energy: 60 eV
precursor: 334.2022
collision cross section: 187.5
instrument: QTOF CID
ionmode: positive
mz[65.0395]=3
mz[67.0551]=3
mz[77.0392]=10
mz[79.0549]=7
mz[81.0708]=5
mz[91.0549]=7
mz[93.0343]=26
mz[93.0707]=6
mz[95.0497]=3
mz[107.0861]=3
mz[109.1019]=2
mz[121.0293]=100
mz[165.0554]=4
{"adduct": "[M+H]+", "neutral_mass": "333.1940", "candidate_formulas": "C19H27NO4 (+2.7 ppm), C13H28N5O3P (+5.8 ppm), C19H28ClN3 (-6.8 ppm), C16H31NO4S (-7.4 ppm), C15H29FN3O2P (-9.7 ppm); 20 CHNOPSFCl formulas within 10 ppm", "formula": "C19H27NO4", "fragments": "121.0293 C7H5O2+; 93.0343 C6H5O+; 91.0549 C7H7+; 79.0549 C6H7+; 77.0392 C6H5+", "smiles": "O=C(NC1CCOC2(CCCCC2)C1)c1ccc(OCCO)cc1", "name": "4-(2-hydroxyethoxy)-N-{1-oxaspiro[5.5]undecan-4-yl}benzamide"}
